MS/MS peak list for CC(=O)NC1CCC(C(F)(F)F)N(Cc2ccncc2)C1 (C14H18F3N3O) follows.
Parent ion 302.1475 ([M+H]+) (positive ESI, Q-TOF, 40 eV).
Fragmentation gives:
80.0500 (0.61), 92.0499 (1.00), 93.0576 (0.32), 107.0611 (0.08), 108.0686 (0.44), 119.0608 (0.05), 121.0767 (0.06), 138.0529 (0.07), 144.0626 (0.05), 145.0770 (0.06), 146.0858 (0.07), 152.0686 (0.11), 164.0686 (0.47), 183.0933 (0.05), 216.0999 (0.06), 243.1109 (0.51)
CCS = 166.8
